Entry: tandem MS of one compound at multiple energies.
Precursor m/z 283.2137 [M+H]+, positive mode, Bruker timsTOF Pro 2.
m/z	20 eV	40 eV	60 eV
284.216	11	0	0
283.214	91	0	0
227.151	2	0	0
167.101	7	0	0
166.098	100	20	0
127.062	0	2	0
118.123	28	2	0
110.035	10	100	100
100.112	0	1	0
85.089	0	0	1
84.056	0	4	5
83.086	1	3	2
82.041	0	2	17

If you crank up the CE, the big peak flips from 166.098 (C8H12N3O+) to 110.035 (C4H4N3O+).
FRAGMENTS	166.098 C8H12N3O+, 118.123 C6H16NO+, 110.035 C4H4N3O+, 82.041 C3H4N3+
FORMULA	C14H26N4O2
SMILES	CC(C)Cn1cc(NC(=O)NC(CO)C(C)(C)C)cn1
